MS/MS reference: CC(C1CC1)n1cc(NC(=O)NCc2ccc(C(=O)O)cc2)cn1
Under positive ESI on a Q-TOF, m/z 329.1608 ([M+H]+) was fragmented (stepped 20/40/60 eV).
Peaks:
69.0707	3	C5H9+
77.0394	3	C6H5+
84.0563	6	C3H6N3+
107.0495	21	C7H7O+
110.0353	14	C4H4N3O+
135.0444	30	C8H7O2+
160.0401	2	C9H6NO2+
178.0979	7	C9H12N3O+
243.0881	20	C12H11N4O2+
261.0989	100	C12H13N4O3+
329.1611	10	C17H21N4O3+
